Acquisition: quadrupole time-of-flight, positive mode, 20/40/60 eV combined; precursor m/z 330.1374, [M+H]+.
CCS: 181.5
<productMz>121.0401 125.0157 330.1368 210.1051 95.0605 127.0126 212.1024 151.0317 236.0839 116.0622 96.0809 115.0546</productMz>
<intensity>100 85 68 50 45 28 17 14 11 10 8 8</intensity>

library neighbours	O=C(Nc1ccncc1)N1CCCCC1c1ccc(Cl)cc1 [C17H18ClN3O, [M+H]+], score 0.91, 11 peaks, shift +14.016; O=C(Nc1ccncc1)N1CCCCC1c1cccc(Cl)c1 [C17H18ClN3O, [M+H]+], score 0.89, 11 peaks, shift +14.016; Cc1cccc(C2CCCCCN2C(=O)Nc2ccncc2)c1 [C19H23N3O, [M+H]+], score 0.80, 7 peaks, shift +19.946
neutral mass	329.1295
formula	C18H20ClN3O
fragments	236.0839 C13H15ClNO+; 210.1051 C12H17ClN+; 151.0317 C9H8Cl+; 125.0157 C7H6Cl+; 121.0401 C6H5N2O+; 116.0622 C9H8+; 96.0809 C6H10N+; 95.0605 C5H7N2+
smiles	O=C(Nc1ccncc1)N1CCCCCC1c1ccc(Cl)cc1
